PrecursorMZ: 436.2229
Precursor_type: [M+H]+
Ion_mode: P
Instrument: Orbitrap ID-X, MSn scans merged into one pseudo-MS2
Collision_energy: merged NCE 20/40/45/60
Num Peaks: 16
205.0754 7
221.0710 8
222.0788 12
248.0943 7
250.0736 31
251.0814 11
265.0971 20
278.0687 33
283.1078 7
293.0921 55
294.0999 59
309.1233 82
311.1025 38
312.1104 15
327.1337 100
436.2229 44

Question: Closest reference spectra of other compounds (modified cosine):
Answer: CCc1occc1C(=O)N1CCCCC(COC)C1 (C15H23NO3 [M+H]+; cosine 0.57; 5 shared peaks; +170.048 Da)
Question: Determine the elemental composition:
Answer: C25H29N3O4
Question: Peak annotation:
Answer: 309.1233 C18H17N2O3+; 294.0999 C17H14N2O3+; 293.0921 C17H13N2O3+
Question: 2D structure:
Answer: COc1ccc(Nc2cc(C(=O)N3CCCC(C)C3)nc3cc(OC)c(OC)cc23)cc1
Question: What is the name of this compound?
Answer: 6,7-DIMETHOXY-N-(4-METHOXYPHENYL)-2-(3-METHYLPIPERIDINE-1-CARBONYL)QUINOLIN-4-AMINE
